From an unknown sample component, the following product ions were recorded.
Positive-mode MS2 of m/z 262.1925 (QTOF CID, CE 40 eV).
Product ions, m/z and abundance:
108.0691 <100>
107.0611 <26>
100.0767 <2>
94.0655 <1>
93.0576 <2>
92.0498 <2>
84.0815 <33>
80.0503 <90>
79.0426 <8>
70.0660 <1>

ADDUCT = [M+H]+
FORMULA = C15H23N3O
SMILES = CC(C)C(=O)N1CCC(NCc2ccncc2)CC1
